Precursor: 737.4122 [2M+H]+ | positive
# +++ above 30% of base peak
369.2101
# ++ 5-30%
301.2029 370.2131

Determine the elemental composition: C18H26F2N4O2. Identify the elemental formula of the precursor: C36H53F4N8O4+. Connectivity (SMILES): O=C(C1CCC(OC(F)F)CC1)N1CCC(c2nncn2C2CC2)CC1. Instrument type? Bruker timsTOF Pro 2. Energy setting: 20 eV. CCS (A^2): 268.9.
